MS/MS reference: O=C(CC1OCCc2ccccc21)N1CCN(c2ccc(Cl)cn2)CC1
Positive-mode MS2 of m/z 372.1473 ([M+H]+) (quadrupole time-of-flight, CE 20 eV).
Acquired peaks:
|Ion m/z|intensity|
|---|---|
|133.0656|76|
|175.0760|4|
|198.0801|33|
|224.0594|7|
|372.1483|100|
